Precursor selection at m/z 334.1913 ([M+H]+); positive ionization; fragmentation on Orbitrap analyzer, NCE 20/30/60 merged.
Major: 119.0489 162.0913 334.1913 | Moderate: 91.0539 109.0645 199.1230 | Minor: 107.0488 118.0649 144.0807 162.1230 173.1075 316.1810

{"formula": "C21H23N3O", "groups": "amide; benzene ring; pyrazole", "smiles": "c1cccc(-c2c(C)nn(CCNC(=O)c3ccccc3C)c2C)c1"}
